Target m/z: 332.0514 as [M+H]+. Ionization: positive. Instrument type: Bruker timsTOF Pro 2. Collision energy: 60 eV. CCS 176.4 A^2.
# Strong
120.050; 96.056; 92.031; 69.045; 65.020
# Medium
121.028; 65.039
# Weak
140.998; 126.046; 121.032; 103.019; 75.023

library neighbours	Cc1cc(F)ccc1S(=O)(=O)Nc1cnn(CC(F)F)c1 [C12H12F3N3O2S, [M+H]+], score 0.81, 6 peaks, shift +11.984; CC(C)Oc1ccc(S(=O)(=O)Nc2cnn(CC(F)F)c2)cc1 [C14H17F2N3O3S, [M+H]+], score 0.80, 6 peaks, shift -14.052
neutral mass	331.0438
candidate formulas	C12H11F2N3O4S (+0.9 ppm), C15H5N7O3 (-3.8 ppm), C12H14NO8P (-4.8 ppm), C11H19Cl2NO4S (+8.9 ppm); 93 CHNOPSFCl formulas within 10 ppm
formula	C12H11F2N3O4S
groups	carboxylic acid; sulfonamide; benzene ring; pyrazole
smiles	O=C(O)c1ccc(S(=O)(=O)Nc2cnn(CC(F)F)c2)cc1
